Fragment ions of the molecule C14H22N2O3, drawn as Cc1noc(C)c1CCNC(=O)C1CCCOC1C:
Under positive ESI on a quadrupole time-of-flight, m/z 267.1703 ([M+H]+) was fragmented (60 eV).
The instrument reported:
peak_mz = 82.0658 79.0551 67.0423 124.0764 81.0707 77.0392 80.0497 123.0924 141.1026 71.0505 81.0590 112.0773
RelativeIntensity = 1.00 0.11 0.09 0.07 0.06 0.06 0.05 0.04 0.02 0.02 0.02 0.02
